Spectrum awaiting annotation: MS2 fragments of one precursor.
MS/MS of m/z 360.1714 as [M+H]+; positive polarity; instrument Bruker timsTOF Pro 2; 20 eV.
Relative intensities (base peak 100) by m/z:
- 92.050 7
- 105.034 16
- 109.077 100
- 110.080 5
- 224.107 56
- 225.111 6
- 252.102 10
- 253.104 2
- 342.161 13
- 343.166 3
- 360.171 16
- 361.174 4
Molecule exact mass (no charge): 359.1634. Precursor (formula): C22H22N3O2+. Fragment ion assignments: 224.107 C15H14NO+, 109.077 C6H9N2+, 105.034 C7H5O+. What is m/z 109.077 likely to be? C6H9N2+. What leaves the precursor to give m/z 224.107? C7H8N2O. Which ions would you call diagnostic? 105.034 = benzoyl. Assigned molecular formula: C22H21N3O2. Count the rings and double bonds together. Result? 14. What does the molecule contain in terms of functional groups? amide; benzene ring; pyridine. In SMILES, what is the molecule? c1cccnc1CNC(=O)C(Cc1ccccc1)NC(=O)c1ccccc1.
